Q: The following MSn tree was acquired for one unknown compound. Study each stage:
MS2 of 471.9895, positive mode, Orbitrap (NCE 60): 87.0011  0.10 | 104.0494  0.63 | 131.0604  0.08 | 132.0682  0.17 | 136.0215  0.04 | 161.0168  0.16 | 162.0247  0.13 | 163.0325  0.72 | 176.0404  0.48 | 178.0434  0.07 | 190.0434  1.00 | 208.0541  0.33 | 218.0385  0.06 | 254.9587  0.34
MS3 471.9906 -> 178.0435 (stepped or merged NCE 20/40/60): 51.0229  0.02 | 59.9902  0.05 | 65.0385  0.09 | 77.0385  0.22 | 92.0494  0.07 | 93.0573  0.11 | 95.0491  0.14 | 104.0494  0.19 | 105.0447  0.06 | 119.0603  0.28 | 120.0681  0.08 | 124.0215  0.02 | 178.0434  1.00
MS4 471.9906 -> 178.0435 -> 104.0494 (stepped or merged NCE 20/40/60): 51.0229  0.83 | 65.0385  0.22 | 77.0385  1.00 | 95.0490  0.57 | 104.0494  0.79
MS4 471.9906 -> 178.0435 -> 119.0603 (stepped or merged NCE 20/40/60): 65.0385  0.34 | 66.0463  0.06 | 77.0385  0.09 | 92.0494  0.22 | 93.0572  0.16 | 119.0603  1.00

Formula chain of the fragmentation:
C19H15BrN5OS2+ -(C11H7BrN2OS)-> C8H8N3S+ -(CHNS)-> C7H7N2+
1. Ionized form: [M+H]+
2. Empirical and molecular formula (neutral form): C19H14BrN5OS2
3. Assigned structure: c1ccccc1-n1cnc(SCC(=O)Nc2nc(-c3ccc(Br)cc3)cs2)n1
